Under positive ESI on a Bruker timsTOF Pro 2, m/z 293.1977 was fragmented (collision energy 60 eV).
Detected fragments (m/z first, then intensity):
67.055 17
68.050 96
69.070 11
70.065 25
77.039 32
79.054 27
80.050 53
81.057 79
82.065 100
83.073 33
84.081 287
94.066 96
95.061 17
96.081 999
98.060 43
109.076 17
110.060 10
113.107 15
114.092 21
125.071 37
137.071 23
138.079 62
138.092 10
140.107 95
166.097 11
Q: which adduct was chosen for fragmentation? [M+H]+. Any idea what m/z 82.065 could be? C5H8N+. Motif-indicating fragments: 84.081 = tetrahydropyridinium (piperidine type). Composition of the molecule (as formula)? C15H24N4O2. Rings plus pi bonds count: 6. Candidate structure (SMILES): CCC(=O)NC1CCCN(Cc2nc(O)cc(CC)n2)C1.
